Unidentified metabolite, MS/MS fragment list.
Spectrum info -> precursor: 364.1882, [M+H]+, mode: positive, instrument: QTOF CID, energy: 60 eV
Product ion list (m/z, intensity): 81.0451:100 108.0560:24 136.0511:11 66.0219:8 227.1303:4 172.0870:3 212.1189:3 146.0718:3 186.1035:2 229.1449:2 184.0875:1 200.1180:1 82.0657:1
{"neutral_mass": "363.1808", "formula": "C19H21N7O", "groups": "amide, aniline nitrogen, benzene ring, piperidine", "smiles": "CNc1cnc(C(=O)N2CCC(c3nc(-c4ccccc4)n[nH]3)CC2)cn1"}
